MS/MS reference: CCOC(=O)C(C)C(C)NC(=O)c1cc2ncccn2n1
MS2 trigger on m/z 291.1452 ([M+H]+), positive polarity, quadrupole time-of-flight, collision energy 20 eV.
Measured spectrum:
strong (>30%): 245.104 [C12H13N4O2+] 189.078 [C9H9N4O+]
medium (5-30%): 163.062 [C7H7N4O+] 146.036 [C7H4N3O+] 83.050 [C5H7O+]
weak (<5%): 291.146 [C14H19N4O3+]
